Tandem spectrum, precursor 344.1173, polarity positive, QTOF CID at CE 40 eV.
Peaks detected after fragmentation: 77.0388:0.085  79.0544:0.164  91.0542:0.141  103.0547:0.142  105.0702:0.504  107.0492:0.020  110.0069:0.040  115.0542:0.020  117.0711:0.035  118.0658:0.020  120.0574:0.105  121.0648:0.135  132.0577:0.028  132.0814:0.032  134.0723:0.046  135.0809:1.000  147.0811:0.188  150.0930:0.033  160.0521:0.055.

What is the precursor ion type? [M+H]+. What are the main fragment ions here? 147.0811 C10H11O+; 135.0809 C9H11O+; 105.0702 C8H9+; 103.0547 C8H7+; 79.0544 C6H7+. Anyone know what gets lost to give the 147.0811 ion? C6H7N5OS. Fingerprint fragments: 121.0648 = methoxybenzyl, 91.0542 = benzyl/tropylium, 77.0388 = phenyl. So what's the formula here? C16H17N5O2S. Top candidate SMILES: COc1ccc(CCNC(=O)Cn2nnc(-c3cccs3)n2)cc1.
